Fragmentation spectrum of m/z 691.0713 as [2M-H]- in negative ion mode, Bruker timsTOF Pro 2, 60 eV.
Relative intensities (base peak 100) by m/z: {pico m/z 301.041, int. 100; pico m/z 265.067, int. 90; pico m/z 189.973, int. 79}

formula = C13H15ClN2O5S
fragments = 189.973 C6H5ClNO2S-
rdbe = 7
smiles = CC1(CNS(=O)(=O)c2ccc(C(=O)O)c(Cl)c2)CCC(=O)N1
